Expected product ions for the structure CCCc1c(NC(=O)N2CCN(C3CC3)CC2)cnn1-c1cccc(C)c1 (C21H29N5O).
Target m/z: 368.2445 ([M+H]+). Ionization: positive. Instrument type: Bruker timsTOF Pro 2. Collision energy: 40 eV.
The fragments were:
# > 30 %
242.1296 [C14H16N3O+]
# 5–30 %
127.1238 [C7H15N2+],199.1240 [C13H15N2+],200.0829 [C11H10N3O+],213.0903 [C12H11N3O+]
# ≤ 5 %
98.0973 [C6H12N+],173.0719,184.1006 [C12H12N2+],199.0756 [C11H9N3O+]
Collision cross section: 202.7
